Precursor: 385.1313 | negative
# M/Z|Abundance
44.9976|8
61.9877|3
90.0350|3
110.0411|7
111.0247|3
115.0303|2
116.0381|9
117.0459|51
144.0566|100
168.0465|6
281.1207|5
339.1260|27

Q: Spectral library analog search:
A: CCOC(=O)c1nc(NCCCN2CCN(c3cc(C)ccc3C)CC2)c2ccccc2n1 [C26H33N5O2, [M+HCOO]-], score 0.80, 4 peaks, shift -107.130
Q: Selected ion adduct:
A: [M+HCOO]-
Q: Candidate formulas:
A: C18H17FN4O2 (-1.3 ppm), C14H26Cl2N2O3 (+3.1 ppm), C20H21ClN2O (-3.4 ppm); 31 CHNOPSFCl formulas within 5 ppm
Q: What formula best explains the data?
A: C18H17FN4O2
Q: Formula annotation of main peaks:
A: 339.1260 C18H16FN4O2-, 168.0465 C8H7FNO2-, 144.0566 C8H6N3-
Q: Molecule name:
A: 2-(4-fluorophenoxy)-N-{2-[4-(pyridin-4-yl)-1H-pyrazol-1-yl]ethyl}acetamide
Q: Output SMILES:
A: O=C(COc1ccc(F)cc1)NCCn1cc(-c2ccncc2)cn1
Q: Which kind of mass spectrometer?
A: Orbitrap ID-X, MSn scans merged into one pseudo-MS2
Q: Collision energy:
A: NCE 15/20/40/60 merged
